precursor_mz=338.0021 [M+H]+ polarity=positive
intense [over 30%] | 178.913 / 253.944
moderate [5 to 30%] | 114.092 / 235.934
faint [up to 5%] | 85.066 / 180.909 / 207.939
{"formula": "C12H13Cl2NO4S", "rdbe": "6", "smiles": "O=C(O)CN(C(=O)c1cc(Cl)sc1Cl)C1CCOCC1", "instrument": "Bruker timsTOF Pro 2", "collision_energy": "20 eV", "ccs": "166.6"}
